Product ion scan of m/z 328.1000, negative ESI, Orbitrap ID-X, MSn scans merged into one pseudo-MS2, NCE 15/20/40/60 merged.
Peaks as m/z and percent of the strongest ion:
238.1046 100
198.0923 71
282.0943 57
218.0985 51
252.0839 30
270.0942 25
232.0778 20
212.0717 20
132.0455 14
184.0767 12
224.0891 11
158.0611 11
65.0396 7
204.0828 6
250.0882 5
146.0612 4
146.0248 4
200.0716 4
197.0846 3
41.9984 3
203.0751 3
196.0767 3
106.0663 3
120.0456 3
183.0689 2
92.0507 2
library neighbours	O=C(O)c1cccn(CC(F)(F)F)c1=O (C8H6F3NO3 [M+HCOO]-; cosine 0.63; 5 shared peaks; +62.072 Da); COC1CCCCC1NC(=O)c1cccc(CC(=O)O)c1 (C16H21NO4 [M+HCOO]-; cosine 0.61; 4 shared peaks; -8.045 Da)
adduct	[M+HCOO]-
candidate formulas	C14H15F2NO3 (-0.7 ppm), C8H17N3O8 (+0.8 ppm), C9H21N3O3S2 (-2.2 ppm), C9H13N7O4 (-3.9 ppm), C11H16F3NO4 (-4.8 ppm); 17 CHNOPSFCl formulas within 5 ppm
formula	C14H15F2NO3
fragments	282.0943 C14H14F2NO3-; 252.0839 C13H12F2NO2-; 238.1046 C13H14F2NO-; 218.0985 C13H13FNO-; 198.0923 C13H12NO-
groups	carboxylic acid, amide, benzene ring
smiles	CC(F)(F)C1(C(=O)Nc2cccc(CC(=O)O)c2)CC1
